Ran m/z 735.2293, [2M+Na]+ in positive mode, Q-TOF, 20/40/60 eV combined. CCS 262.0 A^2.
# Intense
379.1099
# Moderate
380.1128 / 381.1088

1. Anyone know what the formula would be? C19H20N2O3S
2. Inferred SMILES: O=C(CN1c2cccc3cccc(c23)S1(=O)=O)NC(C1CC1)C1CC1
